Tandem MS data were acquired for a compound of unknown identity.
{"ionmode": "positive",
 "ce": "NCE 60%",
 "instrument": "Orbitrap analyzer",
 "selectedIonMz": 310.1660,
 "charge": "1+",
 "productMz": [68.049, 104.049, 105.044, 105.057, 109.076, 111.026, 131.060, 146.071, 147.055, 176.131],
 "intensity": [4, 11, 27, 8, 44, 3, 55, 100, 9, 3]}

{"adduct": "[M+H]+", "formula": "C17H19N5O", "smiles": "Cc1nn(C)cc1Cc1nc(C2(c3ccncc3)CCC2)no1"}
